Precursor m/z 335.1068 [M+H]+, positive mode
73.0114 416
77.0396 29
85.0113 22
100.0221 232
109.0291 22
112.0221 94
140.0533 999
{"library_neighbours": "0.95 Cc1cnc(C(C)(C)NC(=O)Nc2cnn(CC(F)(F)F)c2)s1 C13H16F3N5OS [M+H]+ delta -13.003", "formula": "C16H18N2O4S", "fragments": "140.0533 C7H10NS+, 100.0221 C4H6NS+", "smiles": "c1ccc(OCC(=O)O)cc1C(=O)NC(C)(C)c1ncc(C)s1", "instrument": "Bruker timsTOF Pro 2", "collision_energy": "60 eV", "ccs": "182.3"}
